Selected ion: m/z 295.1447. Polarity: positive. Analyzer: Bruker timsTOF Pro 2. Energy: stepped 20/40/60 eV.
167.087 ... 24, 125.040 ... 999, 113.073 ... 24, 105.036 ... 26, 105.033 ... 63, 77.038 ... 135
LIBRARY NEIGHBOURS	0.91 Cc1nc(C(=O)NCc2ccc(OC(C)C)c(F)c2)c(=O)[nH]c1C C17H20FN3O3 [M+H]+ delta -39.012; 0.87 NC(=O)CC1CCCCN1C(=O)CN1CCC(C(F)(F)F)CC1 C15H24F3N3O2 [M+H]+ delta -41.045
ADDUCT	[M+H]+
CANDIDATE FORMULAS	C11H18N8S (-0.3 ppm), C13H21F3N2S (-1.1 ppm), C15H19FN2O3 (-1.9 ppm), C15H22ClF3 (+4.1 ppm), C11H15FN8O (+7.3 ppm); 24 CHNOPSFCl formulas within 10 ppm
FORMULA	C15H19FN2O3
FRAGMENTS	125.040 C7H6FO+; 105.033 C7H5O+; 77.038 C6H5+
GROUPS	amide, lactam, benzene ring, aryl fluoride
SMILES	c1c(CNC(=O)C2CCC(=O)N2)ccc(OC(C)C)c1F
